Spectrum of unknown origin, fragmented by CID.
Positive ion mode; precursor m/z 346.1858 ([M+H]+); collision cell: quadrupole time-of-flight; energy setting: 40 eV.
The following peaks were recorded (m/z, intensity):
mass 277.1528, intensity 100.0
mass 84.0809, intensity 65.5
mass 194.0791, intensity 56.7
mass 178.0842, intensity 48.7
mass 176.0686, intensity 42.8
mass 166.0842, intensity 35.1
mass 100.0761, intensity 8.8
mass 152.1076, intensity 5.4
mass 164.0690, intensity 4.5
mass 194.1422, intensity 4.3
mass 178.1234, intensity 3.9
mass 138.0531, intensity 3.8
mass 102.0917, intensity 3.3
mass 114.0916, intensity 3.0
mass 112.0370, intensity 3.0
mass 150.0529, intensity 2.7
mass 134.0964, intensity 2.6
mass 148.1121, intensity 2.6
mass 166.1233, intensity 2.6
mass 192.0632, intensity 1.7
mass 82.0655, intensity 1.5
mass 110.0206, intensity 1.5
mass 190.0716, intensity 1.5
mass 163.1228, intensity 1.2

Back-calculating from [M+H]+, 346.1858 - 1.0073 yields a neutral mass of 345.1785 Da.
Of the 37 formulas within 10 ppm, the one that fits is C15H22F3N5O (+2.5 ppm, RDBE 6).
Formulas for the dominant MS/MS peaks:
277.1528 C13H20F3N2O+, loss of C2H3N3
194.0791 C8H11F3NO+, loss of C7H12N4
178.0842 C8H11F3N+, loss of C7H12N4O
176.0686 C8H9F3N+, loss of C7H14N4O
166.0842 C7H11F3N+, loss of C8H12N4O
164.0690 C7H9F3N+, loss of C8H14N4O
152.1076 C9H14NO+, loss of C6H9F3N4
100.0761 C5H10NO+, loss of C10H13F3N4
84.0809 C5H10N+, loss of C10H13F3N4O; tetrahydropyridinium (piperidine type)
Substructure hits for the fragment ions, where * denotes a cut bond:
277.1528 *CC1CCCN1C(=O)C1CCN(CC(F)(F)F)CC1
194.0791 *C(=O)C1CCN(CC(F)(F)F)CC1
166.0842 *C1CCN(CC(F)(F)F)CC1
164.0690 *C1CCN(CC(F)(F)F)CC1
We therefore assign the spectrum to O=C(C1CCN(CC(F)(F)F)CC1)N1CCCC1Cn1ccnn1, a compound of formula C15H22F3N5O.
Stereochemistry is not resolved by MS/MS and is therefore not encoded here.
